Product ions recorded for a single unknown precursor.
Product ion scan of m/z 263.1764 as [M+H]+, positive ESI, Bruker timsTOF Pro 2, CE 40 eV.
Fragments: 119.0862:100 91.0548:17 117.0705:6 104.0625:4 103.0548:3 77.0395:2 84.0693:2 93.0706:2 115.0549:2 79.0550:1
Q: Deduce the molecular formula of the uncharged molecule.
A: C15H22N2O2
Q: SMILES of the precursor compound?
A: Cc1cccc(C)c1CN1CCN(CC(=O)O)CC1
